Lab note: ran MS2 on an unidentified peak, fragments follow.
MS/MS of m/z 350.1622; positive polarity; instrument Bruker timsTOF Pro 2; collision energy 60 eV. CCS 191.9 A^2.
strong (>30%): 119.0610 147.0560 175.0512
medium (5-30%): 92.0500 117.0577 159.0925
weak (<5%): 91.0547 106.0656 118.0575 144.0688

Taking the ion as [M+H]+, the neutral mass is 350.1622 - 1.0073 = 349.1549 Da.
Tolerance 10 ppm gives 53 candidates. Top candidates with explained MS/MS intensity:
C16H20FN5O3 -0.3 ppm, 99%
C17H24N3O3P -1.7 ppm, 99%
C18H24ClN3O2 -2.2 ppm, 99%
C19H19N5O2 +3.0 ppm, 99%
Fragment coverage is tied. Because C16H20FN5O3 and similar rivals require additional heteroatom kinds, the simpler C19H19N5O2 is chosen (+3.0 ppm; RDBE 13).
Fragments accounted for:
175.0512 C9H7N2O2+, loss of C10H13N3
159.0925 C10H11N2+, loss of C9H9N3O2
147.0560 C8H7N2O+, loss of C11H13N3O
144.0688 C9H8N2+, loss of C10H12N3O2
119.0610 C7H7N2+, loss of C12H13N3O2
Pieces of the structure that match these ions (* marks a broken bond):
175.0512 *C(=O)c1ccc2c(c1)[nH]c(=O)n2C
159.0925 *Cc1nc2cccc(C)c2n1C
147.0560 *c1ccc2c(c1)[nH]c(=O)n2C
144.0688 *c1nc2cccc(C)c2n1C
What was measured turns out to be Cc1cccc2nc(CNC(=O)c3ccc4c(c3)[nH]c(=O)n4C)n(C)c12, i.e. C19H19N5O2.
